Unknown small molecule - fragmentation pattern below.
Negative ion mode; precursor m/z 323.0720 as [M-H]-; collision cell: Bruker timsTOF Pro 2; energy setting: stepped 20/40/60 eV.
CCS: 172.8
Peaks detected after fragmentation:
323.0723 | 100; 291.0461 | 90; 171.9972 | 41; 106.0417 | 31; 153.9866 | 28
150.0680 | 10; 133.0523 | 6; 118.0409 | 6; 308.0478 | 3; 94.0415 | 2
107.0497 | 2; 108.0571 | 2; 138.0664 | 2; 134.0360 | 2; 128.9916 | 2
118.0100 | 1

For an [M-H]- ion, the uncharged species has mass 323.0720 + 1.0073 = 324.0793 Da.
Of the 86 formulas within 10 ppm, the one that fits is C14H14ClFN4O2 (+1.1 ppm, RDBE 9).
Going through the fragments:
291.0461 C13H9ClFN4O-, loss of methanol (CH4O)
171.9972 C7H4ClFNO-, loss of C7H9N3O
153.9866 C7H2ClFN-, loss of C7H11N3O2
133.0523 C6H5N4-, loss of C8H8ClFO2
118.0409 C6H4N3-, loss of C8H9ClFNO2
Give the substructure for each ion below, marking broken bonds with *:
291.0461 *C1CC(c2ncn[nH]2)N(C(=O)c2ccc(F)c(Cl)c2)C1
171.9972 *N(*)C(=O)c1ccc(F)c(Cl)c1
133.0523 *C1CC(c2ncn[nH]2)N(*)C1
Note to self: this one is COC1CC(c2ncn[nH]2)N(C(=O)c2ccc(F)c(Cl)c2)C1, C14H14ClFN4O2.
